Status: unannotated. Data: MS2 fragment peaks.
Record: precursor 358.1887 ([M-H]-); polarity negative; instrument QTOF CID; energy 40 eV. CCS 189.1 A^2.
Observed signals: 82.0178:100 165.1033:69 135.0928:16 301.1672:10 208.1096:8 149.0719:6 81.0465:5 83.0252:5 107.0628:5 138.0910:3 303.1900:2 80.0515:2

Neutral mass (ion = [M-H]-): 358.1887 + 1.0073 = 359.1960 Da.
Q: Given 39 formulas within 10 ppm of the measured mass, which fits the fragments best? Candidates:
C18H25N5O3 +0.7 ppm, 99%
C16H27F2N5S +1.3 ppm, 100%
C15H26FN5O4 -2.5 ppm, 100%
C16H24F3N5O +7.5 ppm, 100%
C13H23F2N9O -9.4 ppm, 100%
Candidates C18H25N5O3 and C16H27F2N5S explain the spectrum equally; C18H25N5O3 is correct (+0.7 ppm, RDBE 9).
Proposed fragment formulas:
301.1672 C16H21N4O2-, loss of C2H3NO
208.1096 C10H14N3O2-, loss of C8H10N2O
165.1033 C9H13N2O-, loss of C9H11N3O2
149.0719 C8H9N2O-, loss of C10H15N3O2
135.0928 C8H11N2-, loss of C10H13N3O3
107.0628 C6H7N2-, loss of C12H17N3O3
83.0252 C3H3N2O-, loss of C15H21N3O2
81.0465 C4H5N2-, loss of C14H19N3O3
Spectrum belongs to 5-methyl-1-(oxan-4-yl)-N-[(1S,2R)-2-(1H-pyrazol-4-yloxy)cyclopentyl]-1H-pyrazole-4-carboxamide (C18H25N5O3); structure given as Cc1c(C(=O)NC2CCCC2Oc2cn[nH]c2)cnn1C1CCOCC1.
